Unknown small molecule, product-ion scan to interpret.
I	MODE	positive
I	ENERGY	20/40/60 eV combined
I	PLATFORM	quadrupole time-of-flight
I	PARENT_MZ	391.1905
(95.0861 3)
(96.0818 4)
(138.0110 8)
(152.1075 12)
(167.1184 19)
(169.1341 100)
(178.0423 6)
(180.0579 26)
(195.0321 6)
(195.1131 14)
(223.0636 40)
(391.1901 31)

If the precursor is [M+H]+, then M = 391.1905 - 1.0073 = 390.1832 Da.
Elemental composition C20H27ClN4O2 (+2.5 ppm, RDBE 9), picked from 100 formulas within 10 ppm.
Assigned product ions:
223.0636 C11H12ClN2O+, loss of C9H16N2O
195.1131 C10H15N2O2+, loss of C10H13ClN2
195.0321 C9H8ClN2O+, loss of C11H20N2O
180.0579 C10H11ClN+, loss of C10H17N3O2
178.0423 C10H9ClN+, loss of C10H19N3O2
169.1341 C9H17N2O+, loss of C11H11ClN2O
167.1184 C9H15N2O+, loss of C11H13ClN2O
152.1075 C9H14NO+, loss of C11H14ClN3O
138.0110 C7H5ClN+, loss of C13H23N3O2
This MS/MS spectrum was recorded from CN1CCC2(CCN(C(=O)NC3CCN(c4ccc(Cl)cc4)C3)CC2)C1=O, which has the formula C20H27ClN4O2.
